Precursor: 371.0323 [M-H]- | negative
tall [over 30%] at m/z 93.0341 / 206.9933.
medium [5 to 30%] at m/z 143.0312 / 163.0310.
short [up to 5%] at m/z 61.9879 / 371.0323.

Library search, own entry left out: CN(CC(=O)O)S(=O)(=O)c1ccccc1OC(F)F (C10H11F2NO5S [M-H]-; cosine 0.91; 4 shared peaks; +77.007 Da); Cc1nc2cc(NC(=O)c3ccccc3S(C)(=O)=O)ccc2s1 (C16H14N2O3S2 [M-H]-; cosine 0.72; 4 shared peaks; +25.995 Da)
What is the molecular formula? C15H11F3N2O4S
Neutral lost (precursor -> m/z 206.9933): C8H5FN2O
Molecular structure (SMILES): O=C1CN(S(=O)(=O)c2ccccc2OC(F)F)c2cccc(F)c2N1
Any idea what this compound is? 4-[2-(difluoromethoxy)benzenesulfonyl]-8-fluoro-1,2,3,4-tetrahydroquinoxalin-2-one
MS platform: Orbitrap ID-X
CE: NCE 15/20/60 merged
